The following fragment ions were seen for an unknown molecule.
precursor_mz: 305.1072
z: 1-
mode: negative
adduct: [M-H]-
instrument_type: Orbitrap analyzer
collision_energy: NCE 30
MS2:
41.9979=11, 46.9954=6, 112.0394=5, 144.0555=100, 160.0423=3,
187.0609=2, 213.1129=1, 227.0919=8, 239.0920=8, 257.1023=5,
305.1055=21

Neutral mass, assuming [M-H]-: 305.1072 + 1.0073 = 306.1145 Da.
Got 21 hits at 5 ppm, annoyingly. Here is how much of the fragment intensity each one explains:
C11H16F2N4O4 +1.7 ppm, 11%
C14H18N4O2S -1.9 ppm, 100%
C9H18F4N4OS +2.4 ppm, 18%
C12H12F2N8 -2.7 ppm, 67%
C14H15F5N2 -3.5 ppm, 67%
C12H12F2N8 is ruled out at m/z 41.9979, a fragment that C14H18N4O2S explains as CNO-.
The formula C14H18N4O2S best accounts for the observed fragments, at -1.9 ppm and RDBE 8.
Major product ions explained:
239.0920 C13H11N4O-, loss of CH6OS
227.0919 C12H11N4O-, loss of C2H6OS
144.0555 C8H6N3-, loss of C6H11NO2S
46.9954 CH3S-, loss of C13H14N4O2
41.9979 CNO-, loss of C13H17N3OS; cyanate
Each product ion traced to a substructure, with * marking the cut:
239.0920 *CCC(C*)NC(=O)c1cc(-c2ccccn2)n[nH]1
144.0555 *c1cc(-c2ccccn2)n[nH]1
The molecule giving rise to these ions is CSCCC(CO)NC(=O)c1cc(-c2ccccn2)n[nH]1 (C14H18N4O2S).
